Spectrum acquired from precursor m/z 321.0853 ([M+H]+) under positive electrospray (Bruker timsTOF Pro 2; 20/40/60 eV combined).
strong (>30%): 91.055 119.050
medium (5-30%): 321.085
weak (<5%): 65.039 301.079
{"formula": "C16H11F3N2O2", "smiles": "Cc1ccccc1-c1nc(-c2ccccc2OC(F)(F)F)no1"}
